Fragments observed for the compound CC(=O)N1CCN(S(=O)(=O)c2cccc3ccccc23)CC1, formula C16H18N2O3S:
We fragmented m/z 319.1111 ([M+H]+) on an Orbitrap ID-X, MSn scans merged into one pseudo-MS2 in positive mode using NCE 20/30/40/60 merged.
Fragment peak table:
| m/z | rel. int. | ion |
|---|---|---|
| 44.0494 | 191 | C2H6N+ |
| 56.0493 | 60 | C3H6N+ |
| 57.0572 | 72 | C3H7N+ |
| 68.0491 | 33 | C4H6N+ |
| 85.0759 | 544 | C4H9N2+ |
| 86.0837 | 341 | C4H10N2+ |
| 127.0542 | 24 | C10H7+ |
| 145.0647 | 164 |  |
| 149.0378 | 22 | C4H9N2O2S+ |
| 155.0602 | 276 |  |
| 162.9736 | 108 |  |
| 180.9841 | 215 |  |
| 191.0160 | 52 | C10H7O2S+ |
| 198.9946 | 37 |  |
| 277.1005 | 999 | C14H17N2O2S+ |
| 319.1100 | 190 | C16H19N2O3S+ |
